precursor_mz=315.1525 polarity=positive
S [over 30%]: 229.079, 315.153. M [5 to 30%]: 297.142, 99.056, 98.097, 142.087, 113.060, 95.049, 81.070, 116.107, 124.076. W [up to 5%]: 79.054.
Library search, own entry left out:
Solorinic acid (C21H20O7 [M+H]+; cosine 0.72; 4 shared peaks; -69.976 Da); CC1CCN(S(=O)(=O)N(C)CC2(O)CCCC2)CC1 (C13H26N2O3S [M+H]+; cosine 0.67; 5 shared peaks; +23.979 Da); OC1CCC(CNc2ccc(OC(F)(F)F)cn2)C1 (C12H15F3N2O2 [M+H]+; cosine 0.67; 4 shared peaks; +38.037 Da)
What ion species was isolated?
[M+H]+
Formula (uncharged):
C15H20F2N2O3
For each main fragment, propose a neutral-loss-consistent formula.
297.142 C15H19F2N2O2+, 229.079 C10H11F2N2O2+, 142.087 C7H12NO2+, 113.060 C6H9O2+, 99.056 C4H7N2O+, 98.097 C6H12N+, 95.049 C6H7O+, 81.070 C6H9+
Identify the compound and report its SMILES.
CC(C)(O)C1CN(C(=O)NCCOc2ccc(F)cc2F)C1
Exam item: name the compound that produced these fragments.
N-[2-(2,4-difluorophenoxy)ethyl]-3-(2-hydroxypropan-2-yl)azetidine-1-carboxamide
Instrument:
Bruker timsTOF Pro 2
Energy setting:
20/40/60 eV combined
CCS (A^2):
174.2
